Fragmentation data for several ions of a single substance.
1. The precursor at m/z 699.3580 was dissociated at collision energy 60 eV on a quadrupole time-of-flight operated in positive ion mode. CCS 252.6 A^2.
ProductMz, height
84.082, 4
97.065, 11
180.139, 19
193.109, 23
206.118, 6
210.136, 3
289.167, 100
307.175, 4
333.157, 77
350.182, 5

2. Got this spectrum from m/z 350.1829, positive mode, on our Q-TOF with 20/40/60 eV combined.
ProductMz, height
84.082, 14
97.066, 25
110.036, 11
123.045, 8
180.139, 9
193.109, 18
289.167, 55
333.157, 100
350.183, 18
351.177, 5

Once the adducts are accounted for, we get 349.1754 from 699.3580 as [2M+H]+, 349.1756 from 350.1829 as [M+H]+.
From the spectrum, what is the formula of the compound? C16H23N5O4
Top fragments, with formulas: from the [2M+H]+ precursor, 289.167 C15H21N4O2+; 206.118 C12H16NO2+; 193.109 C9H13N4O+; 180.139 C11H18NO+; 97.065 C6H9O+
Record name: 1-[4-(5-amino-4-carbamoyl-1H-imidazol-1-yl)piperidine-1-carbonyl]-2,2-dimethylcyclopropane-1-carboxylic acid
2D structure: CC1(C)CC1(C(=O)O)C(=O)N1CCC(n2cnc(C(N)=O)c2N)CC1
